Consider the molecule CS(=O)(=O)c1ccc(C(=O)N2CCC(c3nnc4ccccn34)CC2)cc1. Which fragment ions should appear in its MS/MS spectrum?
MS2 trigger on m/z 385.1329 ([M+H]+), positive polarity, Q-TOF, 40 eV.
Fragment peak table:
BEGIN PEAKS
1) 82.0656 = 3 (C5H8N+)
2) 93.0339 = 2 (C6H5O+)
3) 120.0562 = 6 (C6H6N3+)
4) 121.0291 = 28
5) 183.0116 = 100 (C8H7O3S+)
6) 201.1142 = 3 (C11H13N4+)
7) 306.1490 = 4 (C18H18N4O+)
8) 385.1348 = 23 (C19H21N4O3S+)
END PEAKS
CCS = 193.7
